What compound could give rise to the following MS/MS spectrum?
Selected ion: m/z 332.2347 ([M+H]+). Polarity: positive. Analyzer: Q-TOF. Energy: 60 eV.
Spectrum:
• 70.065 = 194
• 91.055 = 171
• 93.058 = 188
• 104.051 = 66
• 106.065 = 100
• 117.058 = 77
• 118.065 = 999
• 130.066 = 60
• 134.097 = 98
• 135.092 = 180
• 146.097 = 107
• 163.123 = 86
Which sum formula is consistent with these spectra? C19H29N3O2
2D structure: CC(NC(=O)CC(C)(C)C)C(=O)N1CCC(Nc2ccccc2)C1
